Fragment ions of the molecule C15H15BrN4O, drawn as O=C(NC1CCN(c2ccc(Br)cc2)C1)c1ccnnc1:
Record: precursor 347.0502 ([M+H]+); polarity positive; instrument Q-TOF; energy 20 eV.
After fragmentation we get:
Large (over 30%):
221.9916 347.0508
Medium (5 to 30%):
109.0402 126.0669 145.0894 224.0067
Small (up to 5%):
164.0827 176.0827 183.9763 239.0181 268.1320 291.0140
CCS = 178.7
